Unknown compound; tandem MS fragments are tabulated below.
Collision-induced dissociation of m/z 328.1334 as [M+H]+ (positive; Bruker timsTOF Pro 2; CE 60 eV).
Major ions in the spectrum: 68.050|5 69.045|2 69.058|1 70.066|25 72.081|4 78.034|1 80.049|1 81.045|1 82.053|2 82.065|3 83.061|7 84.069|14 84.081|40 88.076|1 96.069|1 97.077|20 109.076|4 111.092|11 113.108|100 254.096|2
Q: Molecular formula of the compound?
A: C14H21N3O4S
Q: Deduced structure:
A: CCOC(=O)C(C)N1CCN(S(=O)(=O)c2cccnc2)CC1
Q: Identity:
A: ethyl 2-[4-(pyridine-3-sulfonyl)piperazin-1-yl]propanoate
